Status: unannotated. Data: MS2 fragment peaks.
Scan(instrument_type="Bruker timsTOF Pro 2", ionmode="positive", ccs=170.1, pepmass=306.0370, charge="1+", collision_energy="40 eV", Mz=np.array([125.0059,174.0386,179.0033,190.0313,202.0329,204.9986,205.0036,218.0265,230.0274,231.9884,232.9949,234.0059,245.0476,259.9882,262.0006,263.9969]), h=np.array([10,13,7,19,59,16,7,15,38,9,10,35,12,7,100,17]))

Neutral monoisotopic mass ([M+H]+): 306.0370 - 1.0073 = 305.0297 Da
Within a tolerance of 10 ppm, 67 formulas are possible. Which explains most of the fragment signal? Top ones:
C7H10F3N3O5S +1.3 ppm, 92%
C13H11N3O2S2 +1.5 ppm, 89%
C10H12FN3O3S2 -2.3 ppm, 92%
C8H6F3N7OS -3.1 ppm, 90%
C8H12ClN7S2 +4.3 ppm, 92%
While C13H11N3O2S2 and C8H12ClN7S2 explain an equal share of the peaks, the assignment goes to C13H11N3O2S2 (+1.5 ppm, RDBE 10).
Proposed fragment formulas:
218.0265 C11H8NO2S+, loss of C2H4N2S
202.0329 C11H8NOS+, loss of C2H4N2OS
190.0313 C10H8NOS+, loss of C3H4N2OS
179.0033 C8H5NO2S+, loss of C5H7N2S
174.0386 C10H8NS+, loss of C3H4N2O2S
Cleaved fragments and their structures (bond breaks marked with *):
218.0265 *C=Cc1nc2cc(OC)c(OC)cc2s1
The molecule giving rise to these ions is COc1cc2nc(C=Cc3csnn3)sc2cc1OC (C13H11N3O2S2).
